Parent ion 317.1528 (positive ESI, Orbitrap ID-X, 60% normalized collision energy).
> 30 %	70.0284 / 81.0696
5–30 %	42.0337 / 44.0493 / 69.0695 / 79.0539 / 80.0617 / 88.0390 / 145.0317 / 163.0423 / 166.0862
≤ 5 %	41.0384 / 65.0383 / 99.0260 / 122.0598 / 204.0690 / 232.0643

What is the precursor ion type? [M+H]+
Which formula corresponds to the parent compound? C14H24N2O4S
Parent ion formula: C14H25N2O4S+
Major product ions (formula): 163.0423 C6H11O3S+, 81.0696 C6H9+, 79.0539 C6H7+, 70.0284 C3H4NO+, 42.0337 C2H4N+
Class-specific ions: 69.0695 = prenyl cation
Rings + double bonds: 4
Detected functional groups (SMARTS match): sulfone; urea; morpholine; prenyl
Can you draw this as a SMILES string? O=S1(=O)CCC2(CC1)CN(C(=O)NCC=C(C)C)CCO2
Name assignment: N-(3-methylbut-2-en-1-yl)-9,9-dioxo-1-oxa-9lambda6-thia-4-azaspiro[5.5]undecane-4-carboxamide
